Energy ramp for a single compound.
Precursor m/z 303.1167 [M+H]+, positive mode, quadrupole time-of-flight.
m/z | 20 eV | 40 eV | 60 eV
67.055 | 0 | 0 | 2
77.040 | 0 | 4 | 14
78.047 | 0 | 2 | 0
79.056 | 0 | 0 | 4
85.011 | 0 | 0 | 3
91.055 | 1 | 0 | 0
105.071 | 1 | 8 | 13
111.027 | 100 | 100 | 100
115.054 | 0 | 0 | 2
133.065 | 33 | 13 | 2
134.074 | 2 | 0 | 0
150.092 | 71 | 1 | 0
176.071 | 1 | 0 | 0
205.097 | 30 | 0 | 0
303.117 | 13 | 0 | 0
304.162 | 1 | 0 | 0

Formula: C16H18N2O2S
Top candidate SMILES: Cc1ccsc1CNC(=O)NC1COc2ccccc2C1
Annotated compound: 1-(3,4-dihydro-2H-1-benzopyran-3-yl)-3-[(3-methylthiophen-2-yl)methyl]urea
